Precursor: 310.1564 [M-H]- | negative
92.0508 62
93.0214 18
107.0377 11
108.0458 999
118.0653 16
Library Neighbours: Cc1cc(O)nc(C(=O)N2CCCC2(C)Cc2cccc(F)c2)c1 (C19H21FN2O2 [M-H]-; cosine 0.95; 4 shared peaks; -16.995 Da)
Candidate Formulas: C18H21N3O2 (+1.0 ppm), C13H24F3N3S (-2.0 ppm), C10H26ClN7S (-7.1 ppm); 26 CHNOPSFCl formulas within 10 ppm
Formula: C18H21N3O2
Smiles: Cc1cc(O)nc(C(=O)N2CCCN(c3ccccc3)CC2)c1
Instrument: Bruker timsTOF Pro 2
Collision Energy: 60 eV
Ccs: 179.8
